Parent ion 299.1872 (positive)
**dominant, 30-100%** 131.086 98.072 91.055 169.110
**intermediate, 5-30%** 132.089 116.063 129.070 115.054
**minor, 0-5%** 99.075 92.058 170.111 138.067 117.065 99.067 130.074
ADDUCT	[M+H]+
NEUTRAL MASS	298.1794
CANDIDATE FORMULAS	C17H22N4O (+1.9 ppm), C13H27FO6 (+2.5 ppm), C10H19FN10 (+7.1 ppm); 18 CHNOPSFCl formulas within 10 ppm
FORMULA	C17H22N4O
PRECURSOR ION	C17H23N4O+
FRAGMENTS	169.110 C7H13N4O+, 131.086 C10H11+, 116.063 C9H8+, 98.072 C4H8N3+, 91.055 C7H7+
DIAGNOSTIC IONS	91.055 = benzyl/tropylium
SMILES	CNCC(=O)Nc1c(C)cnn1C1CCCc2ccccc21
INSTRUMENT	Bruker timsTOF Pro 2
COLLISION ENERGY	stepped 20/40/60 eV
CCS	171.6
